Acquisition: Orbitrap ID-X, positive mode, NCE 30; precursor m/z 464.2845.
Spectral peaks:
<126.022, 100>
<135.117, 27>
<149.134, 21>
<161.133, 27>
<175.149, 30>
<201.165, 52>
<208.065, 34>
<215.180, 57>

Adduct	[M+H-2H2O]+
Neutral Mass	499.2968
Formula	C26H45NO6S
Np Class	Terpenoids; Steroids
Groups	amide; alcohol; sulfonic acid; steroid-type tetracycle
Smiles	C(CC(=O)NCCS(=O)(=O)O)C(C)C1CCC2C3C(O)CC4CC(O)CCC4(C)C3CCC12C
Main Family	Hominidae
